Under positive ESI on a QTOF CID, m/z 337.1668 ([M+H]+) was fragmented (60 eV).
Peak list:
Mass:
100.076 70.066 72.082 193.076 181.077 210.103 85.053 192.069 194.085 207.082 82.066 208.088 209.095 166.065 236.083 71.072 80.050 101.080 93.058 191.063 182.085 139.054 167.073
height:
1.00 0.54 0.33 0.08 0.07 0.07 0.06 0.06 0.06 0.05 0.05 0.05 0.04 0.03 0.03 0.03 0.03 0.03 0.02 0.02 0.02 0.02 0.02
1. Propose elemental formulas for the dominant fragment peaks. 193.076 C13H9N2+, 181.077 C12H9N2+, 100.076 C5H10NO+, 72.082 C4H10N+, 70.066 C4H8N+
2. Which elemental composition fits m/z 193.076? C13H9N2+
3. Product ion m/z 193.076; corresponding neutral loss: C6H12N2O2
4. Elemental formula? C19H20N4O2
5. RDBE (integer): 12
6. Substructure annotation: amide, tertiary amine, benzene ring, morpholine, pyrazole
7. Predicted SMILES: CN1CCOC(C(=O)Nc2ccc(-n3ncc4ccccc43)cc2)C1
8. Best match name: N-[4-(1H-indazol-1-yl)phenyl]-4-methylmorpholine-2-carboxamide
